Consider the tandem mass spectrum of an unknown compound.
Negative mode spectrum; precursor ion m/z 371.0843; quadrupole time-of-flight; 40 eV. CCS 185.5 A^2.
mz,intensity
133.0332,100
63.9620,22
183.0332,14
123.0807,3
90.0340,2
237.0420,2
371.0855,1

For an [M-H]- ion, the uncharged species has mass 371.0843 + 1.0073 = 372.0916 Da.
Of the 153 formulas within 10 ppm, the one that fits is C16H21ClN2O4S (+1.4 ppm, RDBE 7).
What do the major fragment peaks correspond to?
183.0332 C8H8ClN2O-, loss of C8H12O3S
133.0332 C5H9O2S-, loss of C11H11ClN2O2
63.9620 O2S-, loss of C16H20ClN2O2
Product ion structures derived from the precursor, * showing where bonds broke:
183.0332 *Nc1cc(C(=O)NC)ccc1Cl
133.0332 *S(=O)(=O)C1CCCC1
Verdict: CNC(=O)c1ccc(Cl)c(NC(=O)CCS(=O)(=O)C2CCCC2)c1 (formula C16H21ClN2O4S).
